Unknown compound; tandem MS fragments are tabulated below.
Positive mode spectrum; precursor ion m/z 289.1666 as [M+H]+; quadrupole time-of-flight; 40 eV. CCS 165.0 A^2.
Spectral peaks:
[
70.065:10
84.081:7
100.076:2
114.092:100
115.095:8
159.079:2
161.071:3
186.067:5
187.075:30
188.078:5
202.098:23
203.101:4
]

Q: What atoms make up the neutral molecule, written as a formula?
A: C15H20N4O2
Q: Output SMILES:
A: COc1cccc2ncnc(NCCN3CCOCC3)c12
